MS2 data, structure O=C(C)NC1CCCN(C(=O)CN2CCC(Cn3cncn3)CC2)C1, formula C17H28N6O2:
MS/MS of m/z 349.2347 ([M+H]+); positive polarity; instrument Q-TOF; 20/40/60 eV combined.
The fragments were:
ProductMz|Abundance %
349.2357|62
280.2027|31
179.1296|100
138.0920|3
136.0875|42
110.0970|18
82.0668|3
81.0707|5
79.0551|3
